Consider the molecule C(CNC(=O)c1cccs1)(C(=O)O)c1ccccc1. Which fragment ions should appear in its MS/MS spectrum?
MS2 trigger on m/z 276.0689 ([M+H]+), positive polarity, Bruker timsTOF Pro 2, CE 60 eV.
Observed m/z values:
110.990; 100 / 82.996; 13 / 103.055; 12 /
77.039; 9
Collision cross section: 230.3
